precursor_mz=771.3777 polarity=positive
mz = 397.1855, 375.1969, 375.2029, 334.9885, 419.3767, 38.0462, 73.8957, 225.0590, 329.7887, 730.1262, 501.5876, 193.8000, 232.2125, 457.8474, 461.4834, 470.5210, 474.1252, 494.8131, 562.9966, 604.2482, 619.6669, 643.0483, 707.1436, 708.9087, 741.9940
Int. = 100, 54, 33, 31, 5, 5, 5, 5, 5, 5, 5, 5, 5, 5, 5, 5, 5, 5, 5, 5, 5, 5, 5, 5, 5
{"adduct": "[2M+Na]+", "formula": "C19H26N4O4", "smiles": "COc1ccc(OCc2noc(CN3CCN(C(=O)C(C)C)CC3)n2)cc1", "instrument": "Bruker timsTOF Pro 2", "collision_energy": "stepped 20/40/60 eV", "ccs": "252.3"}
